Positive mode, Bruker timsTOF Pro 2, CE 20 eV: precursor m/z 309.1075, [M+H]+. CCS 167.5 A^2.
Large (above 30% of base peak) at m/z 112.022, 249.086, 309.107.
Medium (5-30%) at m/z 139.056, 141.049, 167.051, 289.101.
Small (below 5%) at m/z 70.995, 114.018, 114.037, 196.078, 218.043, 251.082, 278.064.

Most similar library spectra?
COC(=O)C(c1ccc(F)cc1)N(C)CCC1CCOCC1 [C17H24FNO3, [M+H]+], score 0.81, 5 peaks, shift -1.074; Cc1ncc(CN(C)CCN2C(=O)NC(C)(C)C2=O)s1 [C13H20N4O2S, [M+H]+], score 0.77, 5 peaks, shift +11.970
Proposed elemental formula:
C15H17FN2O2S
What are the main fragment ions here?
289.101 C15H17N2O2S+; 278.064 C14H13FNO2S+; 249.086 C13H14FN2S+; 167.051 C9H8FO2+; 139.056 C8H8FO+
List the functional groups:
ester; methoxy; tertiary amine; benzene ring; thiazole; aryl fluoride
What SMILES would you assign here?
COC(=O)C(c1ccc(F)cc1)N(C)Cc1csc(C)n1
Chemical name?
methyl 2-(4-fluorophenyl)-2-{methyl[(2-methyl-1,3-thiazol-4-yl)methyl]amino}acetate
